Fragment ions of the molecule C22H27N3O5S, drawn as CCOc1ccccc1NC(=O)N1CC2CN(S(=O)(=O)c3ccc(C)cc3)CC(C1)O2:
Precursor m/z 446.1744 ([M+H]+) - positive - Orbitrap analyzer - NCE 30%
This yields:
mz = 44.0495; I = 8; assignment = C2H6N+
mz = 119.0490; I = 3; assignment = C8H7O+
mz = 119.0603; I = 3; assignment = C7H7N2+
mz = 125.0709; I = 5; assignment = C6H9N2O+
mz = 126.0786; I = 3; assignment = C6H10N2O+
mz = 128.0944; I = 5; assignment = C6H12N2O+
mz = 155.0161; I = 31; assignment = C7H7O2S+
mz = 164.0706; I = 5; assignment = C9H10NO2+
mz = 281.0957; I = 9; assignment = C13H17N2O3S+
mz = 283.1114; I = 100
mz = 309.0907; I = 47; assignment = C14H17N2O4S+
mz = 327.1012; I = 83
mz = 446.1745; I = 5; assignment = C22H28N3O5S+
